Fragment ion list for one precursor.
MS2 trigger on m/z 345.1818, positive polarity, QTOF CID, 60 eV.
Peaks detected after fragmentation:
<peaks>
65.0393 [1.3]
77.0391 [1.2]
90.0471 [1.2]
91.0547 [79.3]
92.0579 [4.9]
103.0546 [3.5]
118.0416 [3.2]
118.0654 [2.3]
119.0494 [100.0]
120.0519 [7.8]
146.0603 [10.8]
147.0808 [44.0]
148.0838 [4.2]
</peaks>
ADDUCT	[M+H]+
FORMULA	C19H24N2O4
GROUPS	tertiary amine; benzene ring; morpholine
SMILES	CCOc1ccc(-c2nc(CN3CCOC4COCCC43)co2)cc1
